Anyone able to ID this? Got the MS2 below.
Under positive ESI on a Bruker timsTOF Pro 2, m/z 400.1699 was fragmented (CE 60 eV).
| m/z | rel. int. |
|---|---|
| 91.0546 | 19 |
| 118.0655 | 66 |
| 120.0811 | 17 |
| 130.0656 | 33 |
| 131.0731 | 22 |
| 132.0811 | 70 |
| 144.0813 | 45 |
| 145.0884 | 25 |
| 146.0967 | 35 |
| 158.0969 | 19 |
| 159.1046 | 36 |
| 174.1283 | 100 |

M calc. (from [M+H]+): 400.1699 - 1.0073 = 399.1626 Da
107 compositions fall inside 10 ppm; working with C21H25N3O3S (+2.4 ppm; RDBE 11).
So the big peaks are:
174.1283 C12H16N+, loss of C9H10N2O3S
159.1046 C11H13N+, loss of C10H13N2O3S
146.0967 C10H12N+, loss of C11H14N2O3S
145.0884 C10H11N+, loss of C11H15N2O3S
144.0813 C10H10N+, loss of C11H16N2O3S
132.0811 C9H10N+, loss of C12H16N2O3S
131.0731 C9H9N+, loss of C12H17N2O3S
130.0656 C9H8N+, loss of C12H18N2O3S
118.0655 C8H8N+, loss of C13H18N2O3S
Substructure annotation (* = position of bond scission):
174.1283 *CN1CCCCCc2ccccc21
159.1046 *N1CCCCCc2ccccc21
118.0655 *c1ccc2c(c1)CCN2*
Assigned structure NS(=O)(=O)c1ccc2c(c1)CCN2C(=O)CN1CCCCCc2ccccc21; molecular formula C21H25N3O3S.
